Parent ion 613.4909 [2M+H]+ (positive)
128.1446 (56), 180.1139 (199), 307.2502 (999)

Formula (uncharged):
C17H30N4O
How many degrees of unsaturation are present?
5
Proposed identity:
4,4-dimethyl-N-[5-methyl-1-(2-methylpropyl)-1H-pyrazol-4-yl]azepane-1-carboxamide
Structure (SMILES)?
CC(C)Cn1ncc(NC(=O)N2CCCC(C)(C)CC2)c1C
MS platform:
Bruker timsTOF Pro 2
Energy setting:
20/40/60 eV combined
CCS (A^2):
262.0
